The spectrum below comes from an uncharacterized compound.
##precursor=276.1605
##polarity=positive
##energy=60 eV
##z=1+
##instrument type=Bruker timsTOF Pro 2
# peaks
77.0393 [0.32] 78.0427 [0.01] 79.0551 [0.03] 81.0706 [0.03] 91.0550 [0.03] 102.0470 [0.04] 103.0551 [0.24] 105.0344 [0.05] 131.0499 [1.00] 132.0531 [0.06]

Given [M+H]+, one obtains M = 276.1605 - 1.0073 = 275.1532 Da.
Formula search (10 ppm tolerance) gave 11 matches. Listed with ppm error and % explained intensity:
C16H21NO3 +3.9 ppm, 96%
C14H18FN5 -5.1 ppm, 93%
C10H22N5O2P +7.7 ppm, 29%
C16H21NO3 was retained as the molecular formula: +3.9 ppm, RDBE 7, best fragment agreement.
Main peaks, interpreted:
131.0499 C9H7O+, loss of C7H15NO2
103.0551 C8H7+, loss of C8H15NO3
102.0470 C8H6+, loss of C8H16NO3
91.0550 C7H7+, loss of C9H15NO3
81.0706 C6H9+, loss of C10H13NO3
79.0551 C6H7+, loss of C10H15NO3
77.0393 C6H5+, loss of C10H17NO3; phenyl
Interpreted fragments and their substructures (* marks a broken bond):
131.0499 *Cc1cc2ccccc2o1
Our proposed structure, c1c(CNC2(CCO)CCOCC2)oc2ccccc12, matches the formula C16H21NO3.
